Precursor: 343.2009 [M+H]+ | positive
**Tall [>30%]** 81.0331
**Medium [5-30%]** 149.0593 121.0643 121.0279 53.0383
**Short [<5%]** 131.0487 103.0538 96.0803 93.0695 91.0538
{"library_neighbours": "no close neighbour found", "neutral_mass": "342.1943", "formula": "C20H26N2O3", "smiles": "C(C)Oc1ccccc1C(=O)NCC1CCN(Cc2ccco2)CC1", "instrument": "Orbitrap ID-X", "collision_energy": "60% (normalized)"}
